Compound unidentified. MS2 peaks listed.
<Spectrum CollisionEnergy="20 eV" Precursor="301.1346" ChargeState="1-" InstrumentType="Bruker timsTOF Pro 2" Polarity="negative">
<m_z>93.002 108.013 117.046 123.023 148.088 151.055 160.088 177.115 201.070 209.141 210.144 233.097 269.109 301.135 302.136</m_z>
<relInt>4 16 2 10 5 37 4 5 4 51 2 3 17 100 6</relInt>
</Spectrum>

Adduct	[M-H]-
Formula	C12H22N4O3S
Smiles	CCS(=O)(=O)NCCN1CC(OC)CC1c1ncc[nH]1
